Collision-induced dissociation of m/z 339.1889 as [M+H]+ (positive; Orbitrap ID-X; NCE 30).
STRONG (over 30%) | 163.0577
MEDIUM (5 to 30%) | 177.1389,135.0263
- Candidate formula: C21H26N2S
- Which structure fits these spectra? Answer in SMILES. c1ccc2c(c1)SCCCC2N1CCN(Cc2ccccc2)CC1
